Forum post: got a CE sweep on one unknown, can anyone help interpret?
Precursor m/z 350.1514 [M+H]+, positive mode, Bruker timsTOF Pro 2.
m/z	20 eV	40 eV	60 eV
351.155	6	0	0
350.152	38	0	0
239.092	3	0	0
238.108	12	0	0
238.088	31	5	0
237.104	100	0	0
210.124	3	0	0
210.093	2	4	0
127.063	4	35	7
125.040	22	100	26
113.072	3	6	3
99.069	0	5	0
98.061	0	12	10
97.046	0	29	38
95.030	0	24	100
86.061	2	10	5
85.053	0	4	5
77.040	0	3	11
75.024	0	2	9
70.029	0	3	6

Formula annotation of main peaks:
238.088 C12H13FNO3+; 127.063 C6H9NO2+; 125.040 C7H6FO+; 98.061 C5H8NO+; 97.046 C6H6F+; 95.030 C6H4F+
Which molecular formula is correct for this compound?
C17H20FN3O4
Assigned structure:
C(Oc1ccc(F)cc1)C(=O)N1CCOCC1c1nnc(C(C)C)o1
Proper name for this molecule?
2-(4-fluorophenoxy)-1-{3-[5-(propan-2-yl)-1,3,4-oxadiazol-2-yl]morpholin-4-yl}ethan-1-one
